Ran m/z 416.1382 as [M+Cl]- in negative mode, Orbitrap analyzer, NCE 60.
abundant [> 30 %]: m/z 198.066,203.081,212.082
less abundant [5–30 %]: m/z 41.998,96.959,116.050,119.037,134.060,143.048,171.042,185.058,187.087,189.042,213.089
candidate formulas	C21H23N3O4 (-0.2 ppm), C16H23F4N3O3 (+3.3 ppm), C10H26ClF2N7O4 (-3.9 ppm), C20H26F2NO2P (+4.9 ppm); 42 CHNOPSFCl formulas within 5 ppm
formula	C21H23N3O4
fragments	187.087 C11H11N2O-, 41.998 CNO-
diagnostic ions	41.998 = cyanate
smiles	COC(=O)C(Cc1ccccc1)NC(=O)c1cc(C(C)C)nc2onc(C)c12
name	EiM08-20111
